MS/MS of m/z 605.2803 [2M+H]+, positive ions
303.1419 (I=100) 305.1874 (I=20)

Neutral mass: 302.1354
Neutral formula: C13H17F3N4O
Instrument: Bruker timsTOF Pro 2
CE: 20 eV
CCS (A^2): 245.3
